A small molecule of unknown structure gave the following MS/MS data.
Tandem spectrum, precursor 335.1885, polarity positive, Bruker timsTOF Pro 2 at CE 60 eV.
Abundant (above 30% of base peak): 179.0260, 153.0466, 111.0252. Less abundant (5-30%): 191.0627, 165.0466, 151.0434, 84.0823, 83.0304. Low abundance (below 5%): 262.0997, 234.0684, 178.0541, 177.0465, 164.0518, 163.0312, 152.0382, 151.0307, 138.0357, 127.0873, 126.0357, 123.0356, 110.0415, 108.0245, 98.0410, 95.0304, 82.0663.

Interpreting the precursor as [M+H]+ gives M = 335.1885 - 1.0073, i.e. 334.1812 Da.
There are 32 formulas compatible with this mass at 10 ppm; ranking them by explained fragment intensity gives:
C17H23FN4O2 +2.2 ppm, 100%
C14H24F2N4O3 -1.3 ppm, 97%
C18H27N2O2P +0.6 ppm, 92%
Most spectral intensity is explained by C17H23FN4O2; it sits at +2.2 ppm with RDBE 8.
Candidate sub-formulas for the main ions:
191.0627 C10H8FN2O+, loss of C7H16N2O
165.0466 C8H6FN2O+, loss of C9H18N2O
163.0312 C8H4FN2O+, loss of C9H20N2O
153.0466 C7H6FN2O+, loss of C10H18N2O
138.0357 C7H5FNO+, loss of C10H19N3O
84.0823 C5H10N+, loss of C12H14FN3O2; tetrahydropyridinium (piperidine type)
The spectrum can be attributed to N-tert-butyl-4-[(5-fluoro-1,3-benzoxazol-2-yl)amino]piperidine-1-carboxamide, C17H23FN4O2, CC(C)(C)NC(=O)N1CCC(Nc2nc3cc(F)ccc3o2)CC1.
